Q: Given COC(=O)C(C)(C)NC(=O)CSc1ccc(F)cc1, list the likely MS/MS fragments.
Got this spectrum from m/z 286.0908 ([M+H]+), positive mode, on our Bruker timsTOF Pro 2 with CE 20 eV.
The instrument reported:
<5%: 141.0125	189.0569	254.0652
5-30%: 141.0173
>30%: 118.0867	226.0700
Collision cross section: 159.7
